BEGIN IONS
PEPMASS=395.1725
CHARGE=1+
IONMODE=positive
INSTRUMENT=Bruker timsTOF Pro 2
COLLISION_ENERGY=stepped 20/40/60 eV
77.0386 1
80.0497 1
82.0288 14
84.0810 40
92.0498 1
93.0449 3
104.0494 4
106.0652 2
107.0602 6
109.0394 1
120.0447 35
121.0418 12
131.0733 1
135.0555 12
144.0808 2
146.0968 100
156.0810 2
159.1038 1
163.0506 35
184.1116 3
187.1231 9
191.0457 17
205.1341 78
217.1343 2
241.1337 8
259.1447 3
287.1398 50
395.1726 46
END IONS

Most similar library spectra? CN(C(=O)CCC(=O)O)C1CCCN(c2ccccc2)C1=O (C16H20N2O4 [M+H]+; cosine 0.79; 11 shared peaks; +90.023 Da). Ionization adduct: [M+H]+. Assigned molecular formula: C21H22N4O4. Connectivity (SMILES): CN(C(=O)CCc1nc(-c2ccco2)no1)C1CCCN(c2ccccc2)C1=O.
